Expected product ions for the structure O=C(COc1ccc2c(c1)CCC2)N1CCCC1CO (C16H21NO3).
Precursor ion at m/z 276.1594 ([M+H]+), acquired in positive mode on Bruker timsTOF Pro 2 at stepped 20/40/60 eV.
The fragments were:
TALL (>30%):
276.1601 [C16H22NO3+] / 114.0918 [C6H12NO+]
MEDIUM (5-30%):
102.0919 [C5H12NO+] / 147.0808 [C10H11O+] / 84.0816 [C5H10N+] / 117.0704 [C9H9+] / 91.0550 [C7H7+] / 115.0548 [C9H7+]
